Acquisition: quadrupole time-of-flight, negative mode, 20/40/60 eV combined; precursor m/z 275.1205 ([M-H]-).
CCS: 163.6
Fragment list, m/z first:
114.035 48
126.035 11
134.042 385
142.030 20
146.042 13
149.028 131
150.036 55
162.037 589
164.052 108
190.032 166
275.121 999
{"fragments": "190.032 C10H5FNO2-; 164.052 C9H7FNO-; 162.037 C9H5FNO-; 149.028 C8H4FNO-; 134.042 C8H5FN-", "formula": "C15H17FN2O2", "rdbe": "8", "groups": "amide, lactam, benzene ring, aryl fluoride", "smiles": "CC1(C)CC1NC(=O)CN1C(=O)Cc2cc(F)ccc21"}
